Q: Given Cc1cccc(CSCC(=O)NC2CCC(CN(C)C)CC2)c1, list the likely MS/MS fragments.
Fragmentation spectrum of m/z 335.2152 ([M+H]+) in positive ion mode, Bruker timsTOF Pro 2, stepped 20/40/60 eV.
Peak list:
# ProductMz	Relative intensity	Ion
105.0704	100	C8H9+
335.2161	83	C19H31N2OS+
77.0392	9	C6H5+
79.0547	9	C6H7+
103.0546	7	C8H7+
140.1439	6	C9H18N+
95.0861	6	C7H11+
290.1580	6	C17H24NOS+
112.1128	3	C7H14N+
229.1375	2	C11H21N2OS+
CCS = 190.2
